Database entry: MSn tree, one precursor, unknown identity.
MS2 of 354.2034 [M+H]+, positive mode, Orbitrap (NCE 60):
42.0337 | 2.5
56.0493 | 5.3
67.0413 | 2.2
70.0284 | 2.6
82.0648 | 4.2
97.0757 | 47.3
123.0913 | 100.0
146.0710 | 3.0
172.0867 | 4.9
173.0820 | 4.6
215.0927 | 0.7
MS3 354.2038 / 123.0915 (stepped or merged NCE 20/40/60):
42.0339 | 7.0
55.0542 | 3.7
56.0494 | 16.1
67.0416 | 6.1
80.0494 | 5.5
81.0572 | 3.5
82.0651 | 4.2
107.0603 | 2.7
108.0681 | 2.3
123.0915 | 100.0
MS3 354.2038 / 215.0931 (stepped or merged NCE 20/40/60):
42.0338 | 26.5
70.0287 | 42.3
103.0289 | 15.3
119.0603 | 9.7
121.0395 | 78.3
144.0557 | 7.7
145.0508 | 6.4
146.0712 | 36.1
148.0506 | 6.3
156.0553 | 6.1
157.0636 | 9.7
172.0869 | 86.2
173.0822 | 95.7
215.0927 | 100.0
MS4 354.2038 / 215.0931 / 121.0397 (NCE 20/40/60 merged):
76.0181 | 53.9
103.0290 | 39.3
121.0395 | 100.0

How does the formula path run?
C18H24N7O+, minus C11H13N5O gives C7H11N2+
C18H24N7O+, minus C7H13N3 gives C11H11N4O+
1. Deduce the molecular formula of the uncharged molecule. C18H23N7O
2. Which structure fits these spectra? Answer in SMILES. Cc1c(C(C)NC(=O)N2CCN(c3ccc(C#N)cn3)CC2)cnn1C
